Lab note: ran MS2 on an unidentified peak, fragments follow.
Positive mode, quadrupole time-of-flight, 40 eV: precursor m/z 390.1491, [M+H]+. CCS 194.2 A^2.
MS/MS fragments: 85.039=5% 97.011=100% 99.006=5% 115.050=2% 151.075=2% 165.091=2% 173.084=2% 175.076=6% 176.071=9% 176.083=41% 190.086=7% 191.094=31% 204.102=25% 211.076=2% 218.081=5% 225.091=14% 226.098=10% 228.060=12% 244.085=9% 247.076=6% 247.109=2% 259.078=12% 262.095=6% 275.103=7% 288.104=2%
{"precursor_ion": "C19H24N3O4S+", "formula": "C19H23N3O4S", "rdbe": "10", "groups": "amide; methoxy; tertiary amine; urea; benzene ring; thiophene", "name": "1-{2-[6,7-dimethoxy-1-(thiophen-2-yl)-1,2,3,4-tetrahydroisoquinolin-2-yl]acetyl}-3-methylurea", "smiles": "CNC(=O)NC(=O)CN1CCc2cc(OC)c(OC)cc2C1c1cccs1"}
